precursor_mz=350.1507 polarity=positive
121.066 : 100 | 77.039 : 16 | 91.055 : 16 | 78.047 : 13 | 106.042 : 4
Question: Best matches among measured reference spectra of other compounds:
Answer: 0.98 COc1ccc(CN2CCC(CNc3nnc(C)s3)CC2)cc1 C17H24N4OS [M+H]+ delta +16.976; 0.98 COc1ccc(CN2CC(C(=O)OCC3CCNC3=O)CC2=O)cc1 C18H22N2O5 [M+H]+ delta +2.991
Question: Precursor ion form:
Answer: [M+H]+
Question: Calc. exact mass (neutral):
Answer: 349.1426
Question: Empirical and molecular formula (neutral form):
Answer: C20H19N3O3
Question: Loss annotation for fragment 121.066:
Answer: C12H11N3O2
Question: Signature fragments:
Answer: 121.066 = methoxybenzyl; 91.055 = benzyl/tropylium; 77.039 = phenyl
Question: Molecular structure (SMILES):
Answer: c1cc(NC(=O)C2COc3ccccc32)nn1Cc1ccc(OC)cc1
Question: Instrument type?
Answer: Bruker timsTOF Pro 2
Question: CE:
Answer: 60 eV
Question: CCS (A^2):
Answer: 186.0
